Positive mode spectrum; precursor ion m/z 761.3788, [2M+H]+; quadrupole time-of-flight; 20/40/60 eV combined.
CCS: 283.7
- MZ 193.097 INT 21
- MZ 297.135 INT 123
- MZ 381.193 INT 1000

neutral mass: 380.1848
formula: C21H24N4O3
fragments: 381.193 C21H25N4O3+, 297.135 C16H17N4O2+
smiles: Cc1nc(-c2cccc(NC(=O)c3cnn(C4CCOCC4)c3C)c2)oc1C
name: N-[3-(4,5-dimethyl-1,3-oxazol-2-yl)phenyl]-5-methyl-1-(oxan-4-yl)-1H-pyrazole-4-carboxamide
